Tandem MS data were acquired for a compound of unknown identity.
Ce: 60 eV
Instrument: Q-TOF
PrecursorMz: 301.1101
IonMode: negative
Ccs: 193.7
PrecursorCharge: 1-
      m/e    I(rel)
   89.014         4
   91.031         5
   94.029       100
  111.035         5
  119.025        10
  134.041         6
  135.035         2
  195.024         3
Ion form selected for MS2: [M-H]-. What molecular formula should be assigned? C15H15FN4O2. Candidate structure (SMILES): O=C(c1cc(O)ccn1)N1CCN(c2ccc(F)cn2)CC1. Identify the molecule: 2-[4-(5-fluoropyridin-2-yl)piperazine-1-carbonyl]pyridin-4-ol.
